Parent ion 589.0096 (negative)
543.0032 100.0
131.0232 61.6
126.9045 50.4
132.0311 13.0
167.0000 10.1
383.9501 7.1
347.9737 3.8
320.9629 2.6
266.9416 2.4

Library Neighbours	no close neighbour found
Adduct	[M+HCOO]-
Neutral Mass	544.0123
Formula	C18H18ClIN6O4
Neutral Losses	CH2O2 (formic acid from the adduct) to 543.0032
Groups	amide, alcohol, benzene ring, imidazole, pyrimidine, aryl chloride
Name	2-Cl-IB-Meca
Smiles	CNC(=O)C1OC(n2cnc3c(NCc4cccc(I)c4)nc(Cl)nc32)C(O)C1O
Instrument	Orbitrap ID-X, MSn scans merged into one pseudo-MS2
Collision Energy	NCE 15/20/40/60 merged
